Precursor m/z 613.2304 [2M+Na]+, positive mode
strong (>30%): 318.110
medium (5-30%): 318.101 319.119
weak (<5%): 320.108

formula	C18H17NO3
precursor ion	C36H34N2NaO6+
instrument	Bruker timsTOF Pro 2
collision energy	stepped 20/40 eV
ccs	240.1
